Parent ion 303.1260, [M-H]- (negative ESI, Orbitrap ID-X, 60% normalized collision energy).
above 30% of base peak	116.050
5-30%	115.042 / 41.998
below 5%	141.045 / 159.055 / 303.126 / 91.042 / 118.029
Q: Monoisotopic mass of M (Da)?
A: 304.1324
Q: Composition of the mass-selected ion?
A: C18H15N4O-
Q: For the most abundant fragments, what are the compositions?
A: 116.050 C8H6N-; 115.042 C8H5N-; 41.998 CNO-
Q: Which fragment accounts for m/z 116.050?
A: C8H6N-
Q: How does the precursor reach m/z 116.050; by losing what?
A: C10H9N3O
Q: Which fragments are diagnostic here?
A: 41.998 = cyanate
Q: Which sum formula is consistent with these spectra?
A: C18H16N4O
Q: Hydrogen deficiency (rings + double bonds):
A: 13
Q: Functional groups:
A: amide; benzene ring; indole; imidazole
Q: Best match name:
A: N-[(1-METHYL-1H-1,3-BENZODIAZOL-5-YL)METHYL]-1H-INDOLE-6-CARBOXAMIDE
Q: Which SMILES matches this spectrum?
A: c12ccc(CNC(=O)c3ccc4cc[nH]c4c3)cc1ncn2C
